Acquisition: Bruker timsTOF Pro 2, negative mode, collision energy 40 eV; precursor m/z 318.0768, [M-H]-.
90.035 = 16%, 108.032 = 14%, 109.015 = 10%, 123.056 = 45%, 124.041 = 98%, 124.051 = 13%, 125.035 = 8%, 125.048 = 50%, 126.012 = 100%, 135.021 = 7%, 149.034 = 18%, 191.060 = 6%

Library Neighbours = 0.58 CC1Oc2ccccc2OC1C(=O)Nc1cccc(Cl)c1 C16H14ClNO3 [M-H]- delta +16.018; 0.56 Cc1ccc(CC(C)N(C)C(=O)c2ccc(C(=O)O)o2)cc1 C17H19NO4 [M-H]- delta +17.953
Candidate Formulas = C14H14ClN5O2 (+1.5 ppm), C10H22ClNO6S (-4.9 ppm), C13H18ClNO6 (+5.7 ppm), C12H13ClF3N5 (+9.1 ppm), C11H24Cl2NO3P (-9.4 ppm); 68 CHNOPSFCl formulas within 10 ppm
Formula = C14H14ClN5O2
Groups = amide, lactam, benzene ring, aryl chloride
Smiles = CN(C(=O)c1c[nH]nn1)C1CCN(c2ccccc2Cl)C1=O
Name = N-[1-(2-chlorophenyl)-2-oxopyrrolidin-3-yl]-N-methyl-1H-1,2,3-triazole-4-carboxamide
